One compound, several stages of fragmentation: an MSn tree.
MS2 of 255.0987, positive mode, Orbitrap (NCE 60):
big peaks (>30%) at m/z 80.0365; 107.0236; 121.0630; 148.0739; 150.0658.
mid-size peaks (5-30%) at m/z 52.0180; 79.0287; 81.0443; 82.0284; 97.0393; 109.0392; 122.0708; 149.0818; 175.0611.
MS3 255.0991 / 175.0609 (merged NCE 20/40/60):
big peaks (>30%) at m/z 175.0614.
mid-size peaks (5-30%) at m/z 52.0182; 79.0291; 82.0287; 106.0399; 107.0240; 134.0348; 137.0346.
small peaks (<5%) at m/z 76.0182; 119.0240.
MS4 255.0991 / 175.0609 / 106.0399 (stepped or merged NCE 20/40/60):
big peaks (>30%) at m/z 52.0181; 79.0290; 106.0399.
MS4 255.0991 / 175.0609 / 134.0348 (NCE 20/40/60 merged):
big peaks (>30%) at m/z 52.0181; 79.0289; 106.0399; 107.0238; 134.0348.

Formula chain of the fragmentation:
C12H11N6O+, minus C4H4N2 gives C8H7N4O+, minus C3H3NO gives C5H4N3+
C12H11N6O+, minus C4H4N2 gives C8H7N4O+, minus C2H3N gives C6H4N3O+
{"adduct": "[M+H]+", "formula": "C12H10N6O", "smiles": "Cc1nc2ccc(NC(=O)c3cncnc3)cn2n1"}
